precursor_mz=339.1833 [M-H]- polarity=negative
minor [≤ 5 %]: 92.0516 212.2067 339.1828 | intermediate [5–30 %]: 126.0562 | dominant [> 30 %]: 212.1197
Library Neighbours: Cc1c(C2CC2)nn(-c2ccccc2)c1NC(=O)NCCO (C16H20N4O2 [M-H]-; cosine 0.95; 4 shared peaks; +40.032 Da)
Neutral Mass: 340.1899
Formula: C19H24N4O2
Rdbe: 10
Smiles: Cc1c(C2CC2)nn(-c2ccccc2)c1NC(=O)NCC1(O)CCC1
Instrument: Bruker timsTOF Pro 2
Collision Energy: stepped 20/40/60 eV
Ccs: 190.9
